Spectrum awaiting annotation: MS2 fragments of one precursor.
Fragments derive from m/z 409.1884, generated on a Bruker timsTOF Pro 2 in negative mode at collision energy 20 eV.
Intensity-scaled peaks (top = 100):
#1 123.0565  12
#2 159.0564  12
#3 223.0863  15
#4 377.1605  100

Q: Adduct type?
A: [M-H]-
Q: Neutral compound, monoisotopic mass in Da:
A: 410.1954
Q: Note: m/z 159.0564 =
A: C9H7N2O-
Q: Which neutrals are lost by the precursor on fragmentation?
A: CH4O (methanol) to 377.1605
Q: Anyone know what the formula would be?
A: C22H26N4O4
Q: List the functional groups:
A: amide, methoxy, benzene ring, indole, piperidine
Q: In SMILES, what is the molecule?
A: COC1(c2nc(C3CCOCC3)no2)CCN(C(=O)c2cccc3cc[nH]c23)CC1
